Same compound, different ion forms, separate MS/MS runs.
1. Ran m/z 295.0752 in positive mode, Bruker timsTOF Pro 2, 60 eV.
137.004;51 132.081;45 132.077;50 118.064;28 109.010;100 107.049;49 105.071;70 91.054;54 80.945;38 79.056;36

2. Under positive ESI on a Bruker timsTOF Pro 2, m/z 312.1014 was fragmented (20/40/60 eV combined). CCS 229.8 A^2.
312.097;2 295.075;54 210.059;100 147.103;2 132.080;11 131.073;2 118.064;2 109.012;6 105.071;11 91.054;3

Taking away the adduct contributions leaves 311.0945 from 295.0752 as [M+H-NH3]+; 311.0941 from 312.1014 as [M+H]+.
Formula	C13H17N3O4S
Fragments	from the [M+H-NH3]+ precursor, 132.081 C9H10N+; 118.064 C8H8N+; 109.010 C6H5S+; 91.054 C7H7+
Smiles	NC(=O)NC(=O)CCN1CCS(=O)(=O)c2ccccc2C1
